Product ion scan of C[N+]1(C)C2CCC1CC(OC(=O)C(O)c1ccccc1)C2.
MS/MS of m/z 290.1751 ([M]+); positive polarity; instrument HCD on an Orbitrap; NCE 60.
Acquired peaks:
tall, over 30%	138.1275 [C9H16N+],93.0695 [C7H9+],156.1380 [C9H18NO+]
medium, 5 to 30%	91.0538 [C7H7+],46.0649 [C2H8N+],95.0851 [C7H11+],67.0538 [C5H7+],71.0726 [C4H9N+],95.0488,44.0492 [C2H6N+]
short, up to 5%	112.1117 [C7H14N+],77.0382 [C6H5+],82.0648 [C5H8N+],58.0648 [C3H8N+],70.0648 [C4H8N+],72.0803 [C4H10N+]
